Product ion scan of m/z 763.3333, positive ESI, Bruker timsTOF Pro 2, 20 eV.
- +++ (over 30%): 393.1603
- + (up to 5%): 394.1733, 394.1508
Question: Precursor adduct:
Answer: [2M+Na]+
Question: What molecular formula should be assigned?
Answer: C18H24F2N2O4
Question: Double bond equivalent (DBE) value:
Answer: 7
